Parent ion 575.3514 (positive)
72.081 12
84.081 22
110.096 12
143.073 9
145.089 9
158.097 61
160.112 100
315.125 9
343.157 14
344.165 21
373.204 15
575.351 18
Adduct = [M+H]+
Formula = C36H42N6O
Class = Benzenoids > Benzene and substituted derivatives > Biphenyls and derivatives
Smiles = Cc1cn(CCN2CCN(c3ccccc3-c3cc(C#N)cc(C(=O)NCCCN4CCCC4)c3)CC2)c2ccccc12
Instrument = Orbitrap ID-X
Collision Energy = NCE 20/45/60 merged
